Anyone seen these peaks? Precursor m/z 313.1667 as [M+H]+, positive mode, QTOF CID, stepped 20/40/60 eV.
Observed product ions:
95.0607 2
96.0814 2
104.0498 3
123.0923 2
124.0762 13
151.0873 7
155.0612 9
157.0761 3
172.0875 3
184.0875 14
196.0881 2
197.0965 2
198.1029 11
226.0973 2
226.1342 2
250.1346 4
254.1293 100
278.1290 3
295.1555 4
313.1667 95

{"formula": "C17H20N4O2", "smiles": "NC(=O)CC1(O)CCCN(c2ccnc(-c3ccccc3)n2)C1", "name": "2-[3-hydroxy-1-(2-phenylpyrimidin-4-yl)piperidin-3-yl]acetamide"}
